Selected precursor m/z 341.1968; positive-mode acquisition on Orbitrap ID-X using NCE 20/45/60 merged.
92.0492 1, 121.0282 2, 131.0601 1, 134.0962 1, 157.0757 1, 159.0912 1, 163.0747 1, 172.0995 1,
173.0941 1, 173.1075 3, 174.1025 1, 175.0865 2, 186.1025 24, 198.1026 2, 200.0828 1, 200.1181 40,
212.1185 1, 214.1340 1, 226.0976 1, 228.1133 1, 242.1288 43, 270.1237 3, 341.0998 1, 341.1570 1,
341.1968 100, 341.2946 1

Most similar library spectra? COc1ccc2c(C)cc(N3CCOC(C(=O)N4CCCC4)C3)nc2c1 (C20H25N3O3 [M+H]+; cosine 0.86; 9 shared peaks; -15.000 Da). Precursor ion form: [M+H]+. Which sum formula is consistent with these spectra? C19H24N4O2. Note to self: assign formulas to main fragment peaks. 270.1237 C15H16N3O2+, 242.1288 C14H16N3O+, 200.1181 C12H14N3+, 186.1025 C11H12N3+. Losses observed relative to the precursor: C4H9N (pyrrolidine) to 270.1237. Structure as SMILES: C(=O)(C1CN(c2ccc3c(C)cc(C)nc3n2)CCO1)N1CCCC1.
